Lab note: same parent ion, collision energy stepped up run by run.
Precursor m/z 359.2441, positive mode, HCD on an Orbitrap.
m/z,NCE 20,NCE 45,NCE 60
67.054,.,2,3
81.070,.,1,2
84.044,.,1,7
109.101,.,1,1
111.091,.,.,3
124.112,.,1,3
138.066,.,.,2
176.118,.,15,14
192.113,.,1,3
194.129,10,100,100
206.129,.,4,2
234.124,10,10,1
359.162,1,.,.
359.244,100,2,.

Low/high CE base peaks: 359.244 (C20H31N4O2+) / 194.129 (C10H16N3O+).
1. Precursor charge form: [M+H]+
2. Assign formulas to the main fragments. 194.129 C10H16N3O+, 176.118 C10H14N3+
3. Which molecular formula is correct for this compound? C20H30N4O2
4. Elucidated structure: Cc1cc(=O)n(CC(=O)NCCC2=CCCCC2)c(N2CCCCC2)n1
5. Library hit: N-[2-(CYCLOHEX-1-EN-1-YL)ETHYL]-2-[4-METHYL-6-OXO-2-(PIPERIDIN-1-YL)-1,6-DIHYDROPYRIMIDIN-1-YL]ACETAMIDE
